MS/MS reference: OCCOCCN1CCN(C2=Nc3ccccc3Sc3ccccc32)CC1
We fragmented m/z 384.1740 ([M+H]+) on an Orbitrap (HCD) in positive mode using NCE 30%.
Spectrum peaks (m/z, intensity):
strong (>30%): 253.0790
medium (5-30%): 158.1174 279.0950 384.1730
weak (<5%): 221.1073
